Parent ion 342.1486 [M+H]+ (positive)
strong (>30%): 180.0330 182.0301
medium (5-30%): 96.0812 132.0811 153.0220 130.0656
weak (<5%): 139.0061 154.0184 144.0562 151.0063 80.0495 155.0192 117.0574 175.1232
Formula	C18H20ClN5
Smiles	CN(CC1CCN(C)C1c1cccnc1)c1ncc(C#N)cc1Cl
Instrument	Bruker timsTOF Pro 2
Collision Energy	40 eV
Ccs	181.4
